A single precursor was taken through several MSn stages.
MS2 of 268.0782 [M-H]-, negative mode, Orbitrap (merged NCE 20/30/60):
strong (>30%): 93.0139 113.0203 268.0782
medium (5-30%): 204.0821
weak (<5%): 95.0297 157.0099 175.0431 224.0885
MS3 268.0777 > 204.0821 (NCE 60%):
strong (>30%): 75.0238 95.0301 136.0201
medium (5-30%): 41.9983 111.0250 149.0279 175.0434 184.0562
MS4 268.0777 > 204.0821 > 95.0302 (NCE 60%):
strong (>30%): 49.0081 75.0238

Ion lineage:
C13H12F2NO3- -(CHFO2)-> C12H11FNO- -(C6H7NO)-> C6H4F-
{"formula": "C13H13F2NO3", "smiles": "C(=O)(O)C1(NC(=O)c2cc(F)ccc2F)CCCC1"}
